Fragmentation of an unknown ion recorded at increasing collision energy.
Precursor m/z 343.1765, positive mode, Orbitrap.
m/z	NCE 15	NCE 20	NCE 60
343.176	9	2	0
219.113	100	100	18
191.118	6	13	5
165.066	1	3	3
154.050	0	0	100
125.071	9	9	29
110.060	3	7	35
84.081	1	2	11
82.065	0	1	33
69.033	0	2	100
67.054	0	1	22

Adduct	[M+H]+
Fragments	219.113 C12H15N2O2+, 191.118 C11H15N2O+, 125.071 C6H9N2O+, 110.060 C6H8NO+, 84.081 C5H10N+, 82.065 C5H8N+, 69.033 C4H5O+, 67.054 C5H7+
Formula	C18H22N4O3
Smiles	Cc1cc(C)nc(OC2CCCN(C(=O)c3cc(C4CC4)on3)C2)n1
